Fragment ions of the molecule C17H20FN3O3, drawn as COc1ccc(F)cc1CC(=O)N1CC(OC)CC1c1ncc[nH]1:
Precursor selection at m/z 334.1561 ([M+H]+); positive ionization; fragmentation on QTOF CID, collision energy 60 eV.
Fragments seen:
109.0456 (100, C7H6F+), 119.0612 (56), 139.0564 (18, C8H8FO+), 83.0301 (14, C5H4F+), 69.0459 (11, C3H5N2+), 78.0349 (10), 111.0614 (6, C7H8F+), 100.0765 (5, C5H10NO+), 95.0613 (5), 68.0506 (4, C4H6N+), 107.0611 (3)
CCS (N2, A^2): 175.0
